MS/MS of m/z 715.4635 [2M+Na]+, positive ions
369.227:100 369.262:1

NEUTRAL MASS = 346.2369
FORMULA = C19H30N4O2
INSTRUMENT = Bruker timsTOF Pro 2
COLLISION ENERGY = 60 eV
CCS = 280.2
